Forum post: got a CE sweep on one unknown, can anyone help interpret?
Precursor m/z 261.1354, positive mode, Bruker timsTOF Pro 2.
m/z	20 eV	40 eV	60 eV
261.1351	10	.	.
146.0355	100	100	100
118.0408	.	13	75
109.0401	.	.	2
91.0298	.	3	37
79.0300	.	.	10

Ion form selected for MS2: [M+H]+
Best-fit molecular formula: C13H16N4O2
Suggested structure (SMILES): CC1CN(C(=O)c2cnn3cccnc23)CC(C)O1
